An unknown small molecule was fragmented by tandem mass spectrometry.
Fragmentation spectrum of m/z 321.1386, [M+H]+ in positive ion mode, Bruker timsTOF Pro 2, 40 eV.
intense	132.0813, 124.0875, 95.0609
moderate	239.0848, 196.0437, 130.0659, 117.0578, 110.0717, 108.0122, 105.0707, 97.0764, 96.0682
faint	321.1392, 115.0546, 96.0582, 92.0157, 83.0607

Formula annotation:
C15H20N4O2S
Putative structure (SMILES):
CN(Cc1cnn(C)c1)S(=O)(=O)N1CCc2ccccc2C1
